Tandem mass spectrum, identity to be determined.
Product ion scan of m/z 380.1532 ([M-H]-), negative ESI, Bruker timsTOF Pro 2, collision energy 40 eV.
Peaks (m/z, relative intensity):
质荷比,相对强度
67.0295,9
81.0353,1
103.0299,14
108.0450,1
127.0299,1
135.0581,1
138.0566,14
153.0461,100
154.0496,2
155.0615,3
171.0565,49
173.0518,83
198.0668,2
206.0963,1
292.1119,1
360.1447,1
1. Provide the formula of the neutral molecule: C20H20FN5O2
2. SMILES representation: c1ncncc1-c1ccc(C(=O)NC2CC(Cn3cccn3)CC2O)c(F)c1
3. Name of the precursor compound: rac-2-fluoro-N-[(1R,2R)-2-hydroxy-4-[(1H-pyrazol-1-yl)methyl]cyclopentyl]-4-(pyrimidin-5-yl)benzamide
